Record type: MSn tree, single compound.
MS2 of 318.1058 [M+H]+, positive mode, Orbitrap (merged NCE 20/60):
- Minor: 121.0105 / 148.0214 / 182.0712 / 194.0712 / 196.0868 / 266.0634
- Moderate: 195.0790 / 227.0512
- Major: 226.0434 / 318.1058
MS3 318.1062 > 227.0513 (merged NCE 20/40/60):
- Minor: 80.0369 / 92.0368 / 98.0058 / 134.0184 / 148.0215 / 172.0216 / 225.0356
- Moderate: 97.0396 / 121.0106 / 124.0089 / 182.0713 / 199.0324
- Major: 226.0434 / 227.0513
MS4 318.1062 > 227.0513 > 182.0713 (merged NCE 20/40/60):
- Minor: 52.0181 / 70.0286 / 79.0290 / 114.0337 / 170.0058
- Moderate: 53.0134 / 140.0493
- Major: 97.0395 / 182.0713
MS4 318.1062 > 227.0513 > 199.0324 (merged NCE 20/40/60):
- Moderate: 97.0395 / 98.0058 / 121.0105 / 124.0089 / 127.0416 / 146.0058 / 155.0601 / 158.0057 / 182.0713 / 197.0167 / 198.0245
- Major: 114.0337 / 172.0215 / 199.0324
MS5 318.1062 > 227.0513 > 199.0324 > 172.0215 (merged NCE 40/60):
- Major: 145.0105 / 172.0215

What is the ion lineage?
C19H16N3S+ -(C7H7)-> C12H9N3S+ -(CHS)-> C11H8N3+
C19H16N3S+ -(C7H7)-> C12H9N3S+ -(CH2N)-> C11H7N2S+ -(CHN)-> C10H6NS+
{"formula": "C19H15N3S", "smiles": "Cc1ccc(Sc2c(-c3ccccc3)nc3ncccn23)cc1"}
